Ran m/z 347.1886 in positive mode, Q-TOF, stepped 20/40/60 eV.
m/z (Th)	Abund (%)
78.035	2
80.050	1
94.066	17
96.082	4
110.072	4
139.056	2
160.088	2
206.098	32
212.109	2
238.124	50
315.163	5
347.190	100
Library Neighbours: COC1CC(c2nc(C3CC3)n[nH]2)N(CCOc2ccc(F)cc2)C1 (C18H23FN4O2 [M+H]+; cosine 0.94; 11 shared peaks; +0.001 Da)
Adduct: [M+H]+
Neutral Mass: 346.1805
Formula: C18H23FN4O2
Name: 3-cyclopropyl-5-[(2S,4R)-1-[2-(2-fluorophenoxy)ethyl]-4-methoxypyrrolidin-2-yl]-1H-1,2,4-triazole
Smiles: COC1CC(c2nc(C3CC3)n[nH]2)N(CCOc2ccccc2F)C1
